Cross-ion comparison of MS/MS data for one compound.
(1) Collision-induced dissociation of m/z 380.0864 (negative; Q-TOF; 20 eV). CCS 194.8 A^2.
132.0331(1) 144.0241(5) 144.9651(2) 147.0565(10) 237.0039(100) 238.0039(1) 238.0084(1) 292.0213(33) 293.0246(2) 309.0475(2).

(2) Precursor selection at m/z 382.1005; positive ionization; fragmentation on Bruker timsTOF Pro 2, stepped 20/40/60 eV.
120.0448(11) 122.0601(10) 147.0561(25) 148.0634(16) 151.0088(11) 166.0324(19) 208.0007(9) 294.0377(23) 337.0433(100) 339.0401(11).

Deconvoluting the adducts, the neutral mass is 381.0937 from 380.0864 as [M-H]-, 381.0932 from 382.1005 as [M+H]+.
Question: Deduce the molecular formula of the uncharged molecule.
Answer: C15H19N5O3S2
Question: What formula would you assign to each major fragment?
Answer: from the [M+H]+ precursor, 337.0433 C13H13N4O3S2+; 294.0377 C12H12N3O2S2+; 208.0007 C8H6N3S2+; 122.0601 C7H8NO+; 120.0448 C7H6NO+
Question: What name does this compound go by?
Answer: 3-ethyl-1-[2-({5-[(2-methoxyphenyl)amino]-1,3,4-thiadiazol-2-yl}sulfanyl)propanoyl]urea
Question: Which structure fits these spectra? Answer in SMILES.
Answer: N(C(=O)NCC)C(=O)C(C)Sc1nnc(Nc2ccccc2OC)s1
